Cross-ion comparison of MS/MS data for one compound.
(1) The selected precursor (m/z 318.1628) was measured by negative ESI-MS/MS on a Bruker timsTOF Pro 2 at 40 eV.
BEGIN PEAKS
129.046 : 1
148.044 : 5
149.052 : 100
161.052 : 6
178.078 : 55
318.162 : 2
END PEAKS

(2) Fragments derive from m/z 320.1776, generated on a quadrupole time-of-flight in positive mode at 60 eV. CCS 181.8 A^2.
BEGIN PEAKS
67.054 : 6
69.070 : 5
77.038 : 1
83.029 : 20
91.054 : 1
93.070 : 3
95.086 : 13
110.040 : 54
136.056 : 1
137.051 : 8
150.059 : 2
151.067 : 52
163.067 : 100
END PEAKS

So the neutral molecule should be 319.1701 from 318.1628 as [M-H]-, 319.1703 from 320.1776 as [M+H]+.
Q: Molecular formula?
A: C17H22FN3O2
Q: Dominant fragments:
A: from the [M+H]+ precursor, 163.067 C9H8FN2+; 151.067 C8H8FN2+; 137.051 C7H6FN2+; 95.086 C7H11+; 67.054 C5H7+
Q: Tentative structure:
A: CC1(C)CC(C(=O)NCCc2nc3cc(F)ccc3[nH]2)CCO1
